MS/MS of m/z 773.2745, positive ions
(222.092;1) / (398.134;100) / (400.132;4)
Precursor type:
[2M+Na]+
Identify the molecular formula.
C19H25N3OS2
What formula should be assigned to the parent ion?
C38H50N6NaO2S4+
Give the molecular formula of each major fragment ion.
398.134 C19H25N3NaOS2+
Putative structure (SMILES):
CC(SCc1nnc(-c2ccccc2)s1)C(=O)NC1CCCCC1C
What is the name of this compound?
N-(2-methylcyclohexyl)-2-{[(5-phenyl-1,3,4-thiadiazol-2-yl)methyl]sulfanyl}propanamide
MS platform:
Bruker timsTOF Pro 2
Which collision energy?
60 eV
Collision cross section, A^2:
269.8
